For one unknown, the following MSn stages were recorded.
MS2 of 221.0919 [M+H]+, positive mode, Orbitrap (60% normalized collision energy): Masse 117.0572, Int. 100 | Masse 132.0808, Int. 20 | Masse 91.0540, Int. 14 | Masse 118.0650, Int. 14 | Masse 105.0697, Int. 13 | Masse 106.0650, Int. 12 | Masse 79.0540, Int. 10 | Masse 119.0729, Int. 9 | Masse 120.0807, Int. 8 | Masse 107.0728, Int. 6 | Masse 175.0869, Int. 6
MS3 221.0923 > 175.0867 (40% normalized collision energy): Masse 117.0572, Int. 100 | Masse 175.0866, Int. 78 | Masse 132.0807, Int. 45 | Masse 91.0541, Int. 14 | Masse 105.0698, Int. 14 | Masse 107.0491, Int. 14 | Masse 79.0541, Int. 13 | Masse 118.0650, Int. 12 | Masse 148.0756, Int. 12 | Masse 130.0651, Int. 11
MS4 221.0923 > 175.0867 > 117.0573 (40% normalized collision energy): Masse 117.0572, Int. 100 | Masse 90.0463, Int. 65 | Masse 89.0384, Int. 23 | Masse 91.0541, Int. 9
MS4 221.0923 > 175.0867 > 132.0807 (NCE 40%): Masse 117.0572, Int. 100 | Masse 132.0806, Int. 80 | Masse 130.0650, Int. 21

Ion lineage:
C11H13N2O3+ -(CH2O2)-> C10H11N2O+ -(C2H4NO)-> C8H7N+
C11H13N2O3+ -(CH2O2)-> C10H11N2O+ -(CHNO)-> C9H10N+
1. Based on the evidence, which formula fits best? C11H12N2O3
2. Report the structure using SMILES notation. Cc1c(C(=O)O)cccc1N1CCNC1=O
